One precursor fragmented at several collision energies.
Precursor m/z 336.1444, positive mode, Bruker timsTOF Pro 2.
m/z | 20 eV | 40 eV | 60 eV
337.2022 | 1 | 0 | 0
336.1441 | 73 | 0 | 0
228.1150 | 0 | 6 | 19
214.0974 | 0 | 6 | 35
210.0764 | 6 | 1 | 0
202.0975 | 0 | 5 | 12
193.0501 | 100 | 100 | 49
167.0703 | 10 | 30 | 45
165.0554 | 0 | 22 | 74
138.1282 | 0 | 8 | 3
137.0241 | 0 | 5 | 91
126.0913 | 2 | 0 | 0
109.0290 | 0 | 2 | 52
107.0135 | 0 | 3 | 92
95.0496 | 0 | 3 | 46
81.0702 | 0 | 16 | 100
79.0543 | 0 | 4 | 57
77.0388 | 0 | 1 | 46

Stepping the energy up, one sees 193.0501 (C10H9O4+) lose its lead to 81.0702 (C6H9+).
{"adduct": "[M+H]+", "fragments": "214.0974 C14H14O2+; 202.0975 C13H14O2+; 193.0501 C10H9O4+; 167.0703 C9H11O3+; 165.0554 C9H9O3+; 137.0241 C7H5O3+; 109.0290 C6H5O2+; 107.0135 C6H3O2+", "formula": "C17H21NO6", "smiles": "COc1cc(C(=O)NC2CCC(C(=O)O)CC2)cc2c1OCCO2"}
